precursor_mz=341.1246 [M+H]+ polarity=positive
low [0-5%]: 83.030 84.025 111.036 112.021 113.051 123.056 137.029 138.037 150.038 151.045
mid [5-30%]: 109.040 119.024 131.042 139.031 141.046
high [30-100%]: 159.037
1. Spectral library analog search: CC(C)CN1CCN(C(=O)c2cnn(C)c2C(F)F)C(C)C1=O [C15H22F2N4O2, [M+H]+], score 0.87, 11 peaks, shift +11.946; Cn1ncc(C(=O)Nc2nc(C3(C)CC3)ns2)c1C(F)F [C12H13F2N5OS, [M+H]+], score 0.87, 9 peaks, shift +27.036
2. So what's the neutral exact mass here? 340.1169
3. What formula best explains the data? C15H18F2N4OS
4. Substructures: amide; piperidine; pyrazole; thiazole
5. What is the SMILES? Cc1cnc(C2CCN(C(=O)c3cnn(C)c3C(F)F)CC2)s1
6. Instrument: Bruker timsTOF Pro 2
7. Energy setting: 60 eV
8. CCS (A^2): 171.9
